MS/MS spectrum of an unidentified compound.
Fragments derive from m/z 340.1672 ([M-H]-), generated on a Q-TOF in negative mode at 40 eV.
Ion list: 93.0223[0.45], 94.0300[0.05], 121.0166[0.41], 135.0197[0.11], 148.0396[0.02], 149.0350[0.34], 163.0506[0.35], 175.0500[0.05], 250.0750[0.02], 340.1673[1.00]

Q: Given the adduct [M-H]-, what is the neutral mass? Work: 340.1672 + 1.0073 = 341.1745 Da.
Taking C19H23N3O3 from the 42 candidates at 10 ppm (+1.6 ppm error, RDBE 10).
Diagnostic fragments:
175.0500 C9H7N2O2-, loss of C10H15NO
163.0506 C8H7N2O2-, loss of C11H15NO
149.0350 C7H5N2O2-, loss of C12H17NO
135.0197 C6H3N2O2-, loss of C13H19NO
121.0166 C6H3NO2-, loss of C13H19N2O
94.0300 C5H4NO-, loss of C14H18N2O2
93.0223 C5H3NO-, loss of C14H19N2O2
The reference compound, CN(CC1OCCN(C)C1c1ccccc1)C(=O)c1ccc(O)nc1, has the formula C19H23N3O3.
